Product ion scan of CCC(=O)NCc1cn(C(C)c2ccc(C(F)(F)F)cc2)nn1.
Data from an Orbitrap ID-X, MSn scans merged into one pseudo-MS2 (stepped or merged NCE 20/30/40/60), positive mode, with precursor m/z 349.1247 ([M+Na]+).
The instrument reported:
68.0493 17 C4H6N+
81.0696 13
83.0477 13 C3H5N3+
86.0599 15 C4H8NO+
91.0539 8 C7H7+
96.0556 22 C4H6N3+
96.0807 9
138.1025 56
150.1024 34
167.1293 100
184.1089 10
349.1266 44
